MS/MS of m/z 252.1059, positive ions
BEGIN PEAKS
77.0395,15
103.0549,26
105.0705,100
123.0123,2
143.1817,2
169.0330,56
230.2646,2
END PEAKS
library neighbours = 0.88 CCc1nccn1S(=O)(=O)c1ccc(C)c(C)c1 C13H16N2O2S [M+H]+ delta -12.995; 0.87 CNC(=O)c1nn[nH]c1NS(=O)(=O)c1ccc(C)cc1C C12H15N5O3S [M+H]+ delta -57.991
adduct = [M+H-NH3]+
neutral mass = 268.1245
candidate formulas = C13H20N2O2S (+2.3 ppm), C11H22FO4P (+4.5 ppm), C10H19ClF2N4 (-5.4 ppm); 18 CHNOPSFCl formulas within 10 ppm
formula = C13H20N2O2S
precursor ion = C13H18NO2S+
diagnostic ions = 77.0395 = phenyl
smiles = c1(C)cc(C)ccc1S(=O)(=O)N1CCCC1CN
instrument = Bruker timsTOF Pro 2
collision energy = 20/40/60 eV combined
ccs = 150.2
